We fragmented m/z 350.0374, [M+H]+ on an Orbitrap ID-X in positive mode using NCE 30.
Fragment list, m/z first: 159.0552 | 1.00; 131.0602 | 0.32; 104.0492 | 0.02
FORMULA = C15H12ClN3O3S
GROUPS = sulfonamide; benzene ring; furan; aryl chloride
SMILES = O=S(=O)(NCc1nccnc1-c1ccco1)c1ccccc1Cl
